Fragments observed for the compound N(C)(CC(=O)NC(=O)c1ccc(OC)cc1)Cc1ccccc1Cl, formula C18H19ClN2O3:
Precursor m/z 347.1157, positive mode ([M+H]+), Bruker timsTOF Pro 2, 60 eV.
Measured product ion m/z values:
77.039:28[C6H5+] 79.055:2[C6H7+] 89.039:8[C7H5+] 91.044:2 92.026:13 99.000:4 107.049:13[C7H7O+] 119.037:4 125.015:100[C7H6Cl+] 134.060:24[C8H8NO+] 135.044:31[C8H7O2+]
CCS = 182.8
